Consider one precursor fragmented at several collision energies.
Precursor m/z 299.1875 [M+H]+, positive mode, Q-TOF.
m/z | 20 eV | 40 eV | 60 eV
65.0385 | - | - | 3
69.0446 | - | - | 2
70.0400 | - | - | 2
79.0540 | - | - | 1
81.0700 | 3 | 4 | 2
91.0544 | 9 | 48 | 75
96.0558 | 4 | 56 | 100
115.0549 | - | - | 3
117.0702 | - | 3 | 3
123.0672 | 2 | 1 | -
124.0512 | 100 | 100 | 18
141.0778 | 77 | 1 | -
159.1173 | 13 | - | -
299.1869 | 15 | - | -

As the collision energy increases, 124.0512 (C5H6N3O+) gives way to 96.0558 (C4H6N3+) as the dominant ion.
Molecular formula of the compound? C17H22N4O. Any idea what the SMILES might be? O=C(CCc1nnc[nH]1)NC1(Cc2ccccc2)CCCC1.
